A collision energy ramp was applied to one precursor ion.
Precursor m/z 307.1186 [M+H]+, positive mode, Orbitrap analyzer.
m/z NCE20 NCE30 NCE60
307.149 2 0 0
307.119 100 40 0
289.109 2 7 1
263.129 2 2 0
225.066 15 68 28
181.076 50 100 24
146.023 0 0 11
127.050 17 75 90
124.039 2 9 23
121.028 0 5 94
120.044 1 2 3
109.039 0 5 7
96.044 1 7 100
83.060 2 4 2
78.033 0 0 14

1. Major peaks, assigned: 225.066 C13H9N2O2+, 181.076 C12H9N2+, 146.023 C8H4NO2+, 78.033 C5H4N+
2. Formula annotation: C17H14N4O2
3. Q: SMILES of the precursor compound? c1cc(NC(=O)c2ccccn2)ccc1C(=O)c1nccn1C
